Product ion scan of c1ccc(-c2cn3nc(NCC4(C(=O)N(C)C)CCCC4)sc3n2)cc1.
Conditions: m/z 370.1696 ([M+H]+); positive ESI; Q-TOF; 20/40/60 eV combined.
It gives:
#Ion m/z	Int.
229.056	100
370.170	51
325.113	35
117.058	18
148.022	11
175.034	11
243.034	10
297.118	2
